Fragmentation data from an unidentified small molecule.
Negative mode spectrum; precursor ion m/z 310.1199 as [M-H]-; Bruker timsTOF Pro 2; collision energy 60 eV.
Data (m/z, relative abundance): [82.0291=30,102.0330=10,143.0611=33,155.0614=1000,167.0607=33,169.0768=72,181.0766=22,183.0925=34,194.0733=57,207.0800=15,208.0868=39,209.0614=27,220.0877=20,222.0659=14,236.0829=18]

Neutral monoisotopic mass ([M-H]-): 310.1199 + 1.0073 = 311.1272 Da
At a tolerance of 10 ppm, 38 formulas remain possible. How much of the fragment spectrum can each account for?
C17H17N3O3 +0.6 ppm, 100%
C11H18N7O2P +3.9 ppm, 100%
C10H14FN9O2 +5.6 ppm, 100%
Parsimony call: C17H17N3O3 (+0.6 ppm, RDBE 11) beats C11H18N7O2P, which covers the fragments equally but needs more heteroatom kinds.
Explained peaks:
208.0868 C13H10N3-, loss of C4H6O3
194.0733 C12H8N3-, loss of C5H8O3
167.0607 C11H7N2-, loss of C6H9NO3
155.0614 C10H7N2-, loss of C7H9NO3
Output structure O=C(O)CN(C(=O)c1cnc(-c2ccccc2)nc1)C1CCC1, formula C17H17N3O3.
